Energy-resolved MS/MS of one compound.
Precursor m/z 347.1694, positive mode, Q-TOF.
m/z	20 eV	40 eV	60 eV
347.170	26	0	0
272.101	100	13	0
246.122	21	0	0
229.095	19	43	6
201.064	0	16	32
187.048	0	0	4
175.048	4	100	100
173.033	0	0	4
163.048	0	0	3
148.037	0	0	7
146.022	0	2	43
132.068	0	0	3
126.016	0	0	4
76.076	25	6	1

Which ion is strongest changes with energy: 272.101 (C12H13F3N3O+) at the low end, 175.048 (C7H6F3N2+) at the high end.
1. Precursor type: [M+H]+
2. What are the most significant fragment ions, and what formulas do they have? 272.101 C12H13F3N3O+; 246.122 C11H15F3N3+; 229.095 C11H12F3N2+; 201.064 C9H8F3N2+; 175.048 C7H6F3N2+; 146.022 C6H3F3N+; 76.076 C3H10NO+
3. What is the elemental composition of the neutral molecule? C15H21F3N4O2
4. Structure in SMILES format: CC(CO)NC(=O)NC1CCN(c2ccc(C(F)(F)F)cn2)CC1
5. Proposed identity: 3-(1-hydroxypropan-2-yl)-1-{1-[5-(trifluoromethyl)pyridin-2-yl]piperidin-4-yl}urea
